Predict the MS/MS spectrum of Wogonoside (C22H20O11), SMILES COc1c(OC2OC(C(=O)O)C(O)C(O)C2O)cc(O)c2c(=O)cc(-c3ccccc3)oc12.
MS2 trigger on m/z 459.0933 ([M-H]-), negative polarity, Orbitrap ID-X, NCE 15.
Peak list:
283.060 100 C16H11O5-
113.024 80 C5H5O3-
175.025 45 C6H7O6-
85.029 8 C4H5O2-
459.091 7 C22H19O11-
95.014 6 C5H3O2-
103.004 5 C3H3O4-
59.014 5 C2H3O2-
